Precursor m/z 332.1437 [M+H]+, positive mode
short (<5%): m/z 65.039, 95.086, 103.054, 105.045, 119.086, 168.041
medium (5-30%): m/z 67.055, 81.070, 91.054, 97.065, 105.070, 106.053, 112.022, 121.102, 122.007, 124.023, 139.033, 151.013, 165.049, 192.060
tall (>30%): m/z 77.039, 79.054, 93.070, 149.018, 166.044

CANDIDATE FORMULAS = C17H21N3O2S (+2.9 ppm), C16H23ClFNO3 (+4.1 ppm), C10H24ClFN5O2P (+7.3 ppm); 53 CHNOPSFCl formulas within 10 ppm
FORMULA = C17H21N3O2S
PRECURSOR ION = C17H22N3O2S+
FRAGMENTS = 192.060 C9H10N3S+, 166.044 C7H8N3S+, 149.018 C7H5N2S+, 93.070 C7H9+, 91.054 C7H7+, 79.054 C6H7+, 77.039 C6H5+, 67.055 C5H7+
GROUPS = carboxylic acid; thiophene; pyrimidine
SMILES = Cc1cc2c(NC3CC4(CCC(C(=O)O)CC4)C3)ncnc2s1
NAME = 2-({6-methylthieno[2,3-d]pyrimidin-4-yl}amino)spiro[3.5]nonane-7-carboxylic acid
INSTRUMENT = Bruker timsTOF Pro 2
COLLISION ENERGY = 60 eV
CCS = 188.7
